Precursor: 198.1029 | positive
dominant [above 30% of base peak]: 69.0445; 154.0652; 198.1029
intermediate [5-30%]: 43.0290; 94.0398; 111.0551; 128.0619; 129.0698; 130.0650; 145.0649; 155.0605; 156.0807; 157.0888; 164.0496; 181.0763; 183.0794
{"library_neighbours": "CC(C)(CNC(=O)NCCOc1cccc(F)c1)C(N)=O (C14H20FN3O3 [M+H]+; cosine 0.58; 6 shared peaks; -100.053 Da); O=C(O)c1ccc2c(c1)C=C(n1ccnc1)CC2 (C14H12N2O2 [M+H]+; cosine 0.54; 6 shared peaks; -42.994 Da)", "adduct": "[M+H]+", "candidate_formulas": "C12H11N3 (+1.7 ppm), C9H12FN3O (-4.1 ppm)", "formula": "C12H11N3", "fragments": "181.0763 C12H9N2+; 164.0496 C12H6N+; 94.0398 C4H4N3+", "neutral_losses": "H3N (ammonia) to 181.0763", "class": "Styrenes", "smiles": "c1(N)nccc(C=Cc2ccccc2)n1", "instrument": "Orbitrap ID-X", "collision_energy": "45% (normalized)"}
